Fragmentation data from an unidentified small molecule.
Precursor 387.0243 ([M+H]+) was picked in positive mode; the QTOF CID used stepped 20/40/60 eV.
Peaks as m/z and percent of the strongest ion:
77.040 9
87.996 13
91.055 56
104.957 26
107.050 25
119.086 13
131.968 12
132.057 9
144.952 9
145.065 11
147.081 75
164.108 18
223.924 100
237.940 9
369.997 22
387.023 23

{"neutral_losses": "H3N (ammonia) to 369.997", "diagnostic_ions": "77.040 = phenyl", "formula": "C15H15ClN2O4S2", "groups": "amide; sulfonamide; benzene ring; thiophene; aryl chloride", "smiles": "NS(=O)(=O)c1sc(Cl)cc1C(=O)N1CC(COc2ccccc2)C1", "name": "5-chloro-3-[3-(phenoxymethyl)azetidine-1-carbonyl]thiophene-2-sulfonamide"}
